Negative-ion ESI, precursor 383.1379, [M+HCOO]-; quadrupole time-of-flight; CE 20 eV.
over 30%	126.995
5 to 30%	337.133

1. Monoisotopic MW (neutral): 338.1397
2. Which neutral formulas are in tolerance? C17H23ClN2O3 (-0.1 ppm), C15H25ClF2N2S (+0.6 ppm), C13H24FN2O5P (-2.9 ppm), C13H18F4N4O2 (+9.2 ppm), C20H19FN2O2 (-9.9 ppm); 53 CHNOPSFCl formulas within 10 ppm
3. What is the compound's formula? C17H23ClN2O3
4. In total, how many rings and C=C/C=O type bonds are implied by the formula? 7
5. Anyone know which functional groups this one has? amide, benzene ring, pyrrolidine, aryl chloride
6. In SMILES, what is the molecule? c1cc(Cl)ccc1OCCNC(=O)C1CCCN1C(=O)C(C)C
